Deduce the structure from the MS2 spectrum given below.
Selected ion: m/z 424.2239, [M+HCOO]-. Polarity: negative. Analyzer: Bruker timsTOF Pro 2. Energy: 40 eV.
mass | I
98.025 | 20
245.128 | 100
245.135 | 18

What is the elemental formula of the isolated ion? C24H30N3O4-. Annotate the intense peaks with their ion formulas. 245.128 C14H17N2O2-, 98.025 C4H4NO2-. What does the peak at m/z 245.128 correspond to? C14H17N2O2-. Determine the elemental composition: C23H29N3O2. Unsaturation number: 11. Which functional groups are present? amide, lactam, tertiary amine, benzene ring. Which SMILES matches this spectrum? Cc1cccc(N2CC(C(=O)NCC(c3ccccc3)N(C)C)CC2=O)c1C.
